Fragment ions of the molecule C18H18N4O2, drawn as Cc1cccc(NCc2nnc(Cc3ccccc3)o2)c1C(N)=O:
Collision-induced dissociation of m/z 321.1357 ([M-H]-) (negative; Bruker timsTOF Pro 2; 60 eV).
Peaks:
# High
131.0606 [C8H7N2-]
# Mid
106.0655 [C7H8N-]	116.0505 [C8H6N-]	117.0339 [C8H5O-]	159.0559 [C9H7N2O-]
# Low
145.0512
CCS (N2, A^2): 176.2
